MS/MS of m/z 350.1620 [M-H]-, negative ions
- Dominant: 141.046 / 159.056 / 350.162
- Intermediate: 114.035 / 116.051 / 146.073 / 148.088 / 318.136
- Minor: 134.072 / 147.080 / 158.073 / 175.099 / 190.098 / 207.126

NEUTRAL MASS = 351.1695
CANDIDATE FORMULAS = C19H21N5O2 (-0.7 ppm), C13H26ClN5O4 (+5.5 ppm), C19H26FNO2S (+7.0 ppm), C11H26ClN9S (-7.9 ppm), C14H27ClFN5S (+9.4 ppm); 36 CHNOPSFCl formulas within 10 ppm
FORMULA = C19H21N5O2
FRAGMENTS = 318.136 C18H16N5O-; 190.098 C10H12N3O-; 159.056 C9H7N2O-; 148.088 C8H10N3-; 146.073 C8H8N3-; 141.046 C9H5N2-; 116.051 C8H6N-; 114.035 C8H4N-
SMILES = COC1CC(c2nc(C3CC3)n[nH]2)N(C(=O)c2cccc3cc[nH]c23)C1
INSTRUMENT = Bruker timsTOF Pro 2
COLLISION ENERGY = 20/40/60 eV combined
CCS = 186.9
